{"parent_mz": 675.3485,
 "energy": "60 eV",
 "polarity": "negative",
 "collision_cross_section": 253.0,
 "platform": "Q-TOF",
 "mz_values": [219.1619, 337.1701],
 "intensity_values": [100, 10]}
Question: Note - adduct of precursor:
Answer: [2M-H]-
Question: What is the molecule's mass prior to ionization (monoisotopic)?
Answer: 338.1776
Question: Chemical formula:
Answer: C16H26N4O2S
Question: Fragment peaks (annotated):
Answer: 337.1701 C16H25N4O2S-, 219.1619 C12H19N4-
Question: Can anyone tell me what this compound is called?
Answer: 5-[(3R,4R)-1-(but-3-ene-1-sulfonyl)-4-cyclopropylpyrrolidin-3-yl]-3-(propan-2-yl)-1H-1,2,4-triazole
Question: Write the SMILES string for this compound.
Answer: C=CCCS(=O)(=O)N1CC(c2nc(C(C)C)n[nH]2)C(C2CC2)C1
